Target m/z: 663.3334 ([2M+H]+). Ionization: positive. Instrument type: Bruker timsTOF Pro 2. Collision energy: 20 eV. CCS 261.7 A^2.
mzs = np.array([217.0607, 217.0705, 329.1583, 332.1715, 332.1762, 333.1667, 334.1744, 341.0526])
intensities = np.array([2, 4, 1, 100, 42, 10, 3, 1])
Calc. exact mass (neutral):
331.1644
Which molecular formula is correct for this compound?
C16H21N5O3
Present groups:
amide, morpholine, pyrazole
Name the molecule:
6-[4-(2,6-dimethylmorpholine-4-carbonyl)-5-ethyl-1H-pyrazol-1-yl]-2,3-dihydropyridazin-3-one
Which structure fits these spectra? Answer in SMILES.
O1C(C)CN(C(=O)c2cnn(-c3ccc(=O)[nH]n3)c2CC)CC1C
